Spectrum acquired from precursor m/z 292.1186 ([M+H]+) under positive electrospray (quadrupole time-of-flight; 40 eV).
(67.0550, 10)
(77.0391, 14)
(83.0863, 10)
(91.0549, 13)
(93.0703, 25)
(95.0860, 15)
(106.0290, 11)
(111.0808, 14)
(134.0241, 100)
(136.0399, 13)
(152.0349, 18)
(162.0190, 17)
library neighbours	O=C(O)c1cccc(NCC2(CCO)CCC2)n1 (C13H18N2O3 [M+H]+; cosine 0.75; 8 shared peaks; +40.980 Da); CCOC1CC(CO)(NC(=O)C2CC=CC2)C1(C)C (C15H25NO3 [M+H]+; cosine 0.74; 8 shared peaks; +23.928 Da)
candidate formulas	C6H19F2N7S2 (+0.6 ppm), C15H17NO5 (+2.2 ppm), C13H19F2NO2S (+3.0 ppm), C10H18ClN5O3 (+5.2 ppm); 28 CHNOPSFCl formulas within 10 ppm
formula	C15H17NO5
precursor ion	C15H18NO5+
fragments	162.0190 C8H4NO3+, 152.0349 C7H6NO3+, 134.0241 C7H4NO2+, 95.0860 C7H11+, 93.0703 C7H9+
smiles	CC1(C(=O)Nc2ccc(O)c(C(=O)O)c2)CC2CCC1O2
name	2-hydroxy-5-{2-methyl-7-oxabicyclo[2.2.1]heptane-2-amido}benzoic acid
